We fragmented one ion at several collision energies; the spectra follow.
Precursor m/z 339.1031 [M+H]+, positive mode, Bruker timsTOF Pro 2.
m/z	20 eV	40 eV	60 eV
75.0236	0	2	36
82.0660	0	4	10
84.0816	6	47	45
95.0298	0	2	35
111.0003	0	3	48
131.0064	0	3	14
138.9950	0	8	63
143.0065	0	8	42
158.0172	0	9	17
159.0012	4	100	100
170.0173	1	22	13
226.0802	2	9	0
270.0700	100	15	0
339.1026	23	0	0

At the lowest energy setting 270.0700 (C13H14ClFNO2+) is the base peak; at the highest, 159.0012 (C7H5ClFO+) is.
What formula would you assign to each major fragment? 270.0700 C13H14ClFNO2+; 170.0173 C8H6ClFN+; 159.0012 C7H5ClFO+; 158.0172 C7H6ClFN+; 143.0065 C7H5ClF+; 138.9950 C7H4ClO+; 131.0064 C6H5ClF+; 95.0298 C6H4F+
Formula: C15H16ClFN4O2
Can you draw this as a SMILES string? O=C(O)C(c1c(F)cccc1Cl)N1CCCC(n2ccnn2)C1
Compound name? 2-(2-chloro-6-fluorophenyl)-2-[3-(1H-1,2,3-triazol-1-yl)piperidin-1-yl]acetic acid
